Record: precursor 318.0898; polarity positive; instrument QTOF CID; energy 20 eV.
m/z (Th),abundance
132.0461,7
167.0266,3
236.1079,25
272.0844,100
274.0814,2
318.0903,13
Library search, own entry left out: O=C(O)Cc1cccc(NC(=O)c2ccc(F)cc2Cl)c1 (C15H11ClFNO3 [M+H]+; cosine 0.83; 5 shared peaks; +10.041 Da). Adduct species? [M+H]+. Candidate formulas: C8H18ClFN5O3P (+1.7 ppm), C17H16ClNO3 (+2.1 ppm), C10H18F2NO6P (-4.6 ppm), C16H13F2N3S (+8.5 ppm); 60 CHNOPSFCl formulas within 10 ppm. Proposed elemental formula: C17H16ClNO3. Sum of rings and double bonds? 10. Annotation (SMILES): Cc1cc(Cl)c(C(=O)Nc2cccc(CC(=O)O)c2)cc1C.
